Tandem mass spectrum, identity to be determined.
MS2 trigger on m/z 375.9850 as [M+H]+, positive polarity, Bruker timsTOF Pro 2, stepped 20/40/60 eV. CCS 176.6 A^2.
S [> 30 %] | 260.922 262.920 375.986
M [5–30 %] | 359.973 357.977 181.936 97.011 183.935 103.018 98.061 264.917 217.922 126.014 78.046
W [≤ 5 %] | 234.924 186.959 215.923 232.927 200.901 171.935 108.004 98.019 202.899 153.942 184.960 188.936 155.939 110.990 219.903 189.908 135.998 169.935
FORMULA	C13H14BrNO5S
SMILES	CS(=O)(=O)c1cc(C(=O)N2CCC(C(=O)O)C2)ccc1Br
